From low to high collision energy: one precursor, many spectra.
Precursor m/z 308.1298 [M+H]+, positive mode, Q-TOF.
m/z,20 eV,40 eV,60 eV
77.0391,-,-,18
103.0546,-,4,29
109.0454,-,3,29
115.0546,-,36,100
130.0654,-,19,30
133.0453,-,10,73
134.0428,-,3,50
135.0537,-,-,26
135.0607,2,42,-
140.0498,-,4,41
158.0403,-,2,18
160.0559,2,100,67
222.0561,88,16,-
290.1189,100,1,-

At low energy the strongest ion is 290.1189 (C16H17FNO3+), but at high energy 115.0546 (C9H7+) outgrows it.
Identify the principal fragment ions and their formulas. 290.1189 C16H17FNO3+; 222.0561 C11H9FNO3+; 160.0559 C10H7FN+; 158.0403 C10H5FN+; 140.0498 C10H6N+; 135.0607 C9H8F+; 133.0453 C9H6F+; 130.0654 C9H8N+
Formula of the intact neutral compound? C16H18FNO4
Predicted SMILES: O=C(O)c1cc2c(cc1F)CCN(C(=O)CC1(O)CCC1)C2
